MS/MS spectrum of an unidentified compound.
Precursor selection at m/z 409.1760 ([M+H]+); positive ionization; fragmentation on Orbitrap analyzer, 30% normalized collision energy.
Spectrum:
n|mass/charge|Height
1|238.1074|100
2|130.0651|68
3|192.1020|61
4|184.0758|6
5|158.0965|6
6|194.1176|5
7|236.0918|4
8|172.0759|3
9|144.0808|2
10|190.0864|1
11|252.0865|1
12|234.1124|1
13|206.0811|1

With [M+H]+ as the ion type, we get M = 409.1760 - 1.0073 = 408.1687.
The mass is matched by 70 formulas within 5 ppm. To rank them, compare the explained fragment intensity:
C23H24N2O5 +0.5 ppm, 100%
C21H26F2N2O2S +1.0 ppm, 100%
C20H25FN2O6 -2.3 ppm, 100%
C18H25ClN6O3 +2.6 ppm, 99%
Rather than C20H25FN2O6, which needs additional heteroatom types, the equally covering C23H24N2O5 is selected (+0.5 ppm, RDBE 13).
Key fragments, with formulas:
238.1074 C12H16NO4+, loss of C11H9NO
236.0918 C12H14NO4+, loss of C11H11NO
194.1176 C11H16NO2+, loss of C12H9NO3
192.1020 C11H14NO2+, loss of C12H11NO3
184.0758 C12H10NO+, loss of C11H15NO4
172.0759 C11H10NO+, loss of C12H15NO4
158.0965 C11H12N+, loss of C12H13NO5
130.0651 C9H8N+, loss of C14H17NO5; indolylmethyl (quinolinium)
Chemotaxonomic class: Indoles and derivatives / Tryptamines and derivatives
The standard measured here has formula C23H24N2O5 and structure COc1cc2c(cc1OC)CN(C(=O)CCc1c[nH]c3ccccc13)C(C(=O)O)C2.
